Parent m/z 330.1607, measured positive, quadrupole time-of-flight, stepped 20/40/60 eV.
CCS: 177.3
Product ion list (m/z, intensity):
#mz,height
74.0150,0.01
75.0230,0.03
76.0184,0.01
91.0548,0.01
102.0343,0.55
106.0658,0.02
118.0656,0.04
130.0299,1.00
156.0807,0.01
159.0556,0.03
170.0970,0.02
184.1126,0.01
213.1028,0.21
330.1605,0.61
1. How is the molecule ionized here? [M+H]+
2. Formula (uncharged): C21H19N3O
3. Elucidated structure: N#Cc1cccc(C(=O)N2CCC(c3cc4ccccc4[nH]3)CC2)c1
4. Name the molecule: 3-[4-(1H-indol-2-yl)piperidine-1-carbonyl]benzonitrile
